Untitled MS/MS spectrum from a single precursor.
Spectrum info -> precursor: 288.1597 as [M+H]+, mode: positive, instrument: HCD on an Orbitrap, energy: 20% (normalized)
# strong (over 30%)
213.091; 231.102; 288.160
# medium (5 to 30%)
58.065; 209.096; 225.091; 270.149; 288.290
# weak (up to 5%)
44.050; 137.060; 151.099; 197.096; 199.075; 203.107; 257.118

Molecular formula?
C17H21NO3
Give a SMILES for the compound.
COc1ccc2c3c1OC1CC(O)C=CC31CCN(C)C2
Which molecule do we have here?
galanthamine
